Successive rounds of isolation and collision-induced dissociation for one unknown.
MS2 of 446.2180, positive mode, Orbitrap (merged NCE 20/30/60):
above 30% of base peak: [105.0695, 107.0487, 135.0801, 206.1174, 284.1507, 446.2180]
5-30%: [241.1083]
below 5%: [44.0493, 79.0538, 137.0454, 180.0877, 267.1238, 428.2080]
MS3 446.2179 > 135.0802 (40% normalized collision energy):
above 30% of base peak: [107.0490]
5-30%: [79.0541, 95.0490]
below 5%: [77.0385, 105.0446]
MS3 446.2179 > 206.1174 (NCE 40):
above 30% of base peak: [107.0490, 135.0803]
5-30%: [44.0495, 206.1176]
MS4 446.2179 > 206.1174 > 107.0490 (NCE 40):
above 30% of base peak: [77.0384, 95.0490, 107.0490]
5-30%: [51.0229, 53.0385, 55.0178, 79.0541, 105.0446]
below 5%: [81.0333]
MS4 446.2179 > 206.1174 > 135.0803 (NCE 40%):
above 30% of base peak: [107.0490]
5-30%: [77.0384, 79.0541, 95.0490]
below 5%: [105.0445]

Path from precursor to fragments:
C25H28N5O3+ -(C16H17N5O2)-> C9H11O+
C25H28N5O3+ -(C13H12N4O)-> C12H16NO2+ -(C5H9NO)-> C7H7O+
C25H28N5O3+ -(C13H12N4O)-> C12H16NO2+ -(C3H5NO)-> C9H11O+
The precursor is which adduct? [M+H]+
What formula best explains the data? C25H27N5O3
Top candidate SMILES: CCOc1ccc(CC(=O)NCCn2ncc3c(=O)n(Cc4ccccc4C)cnc32)cc1
